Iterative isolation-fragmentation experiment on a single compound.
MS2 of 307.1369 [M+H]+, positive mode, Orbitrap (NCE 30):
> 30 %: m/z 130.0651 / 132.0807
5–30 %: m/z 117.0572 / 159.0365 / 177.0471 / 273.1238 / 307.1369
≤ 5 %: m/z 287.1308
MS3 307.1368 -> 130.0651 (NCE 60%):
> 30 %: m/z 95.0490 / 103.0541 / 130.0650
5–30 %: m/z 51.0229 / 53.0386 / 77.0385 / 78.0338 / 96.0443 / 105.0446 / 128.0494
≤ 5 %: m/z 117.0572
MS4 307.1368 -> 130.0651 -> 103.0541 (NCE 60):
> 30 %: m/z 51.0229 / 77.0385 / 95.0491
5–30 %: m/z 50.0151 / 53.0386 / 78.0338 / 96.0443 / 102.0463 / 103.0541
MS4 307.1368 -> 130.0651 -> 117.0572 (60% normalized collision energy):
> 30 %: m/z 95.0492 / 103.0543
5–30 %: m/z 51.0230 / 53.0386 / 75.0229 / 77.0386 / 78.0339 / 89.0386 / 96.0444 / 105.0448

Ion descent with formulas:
C15H17F2N4O+ -(C6H9F2N3O)-> C9H8N+ -(CHN)-> C8H7+
C15H17F2N4O+ -(C6H9F2N3O)-> C9H8N+ -(CH)-> C8H7N+
formula: C15H16F2N4O
smiles: Cn1nc(C(=O)NC(c2cccnc2)C2CC2)cc1C(F)F
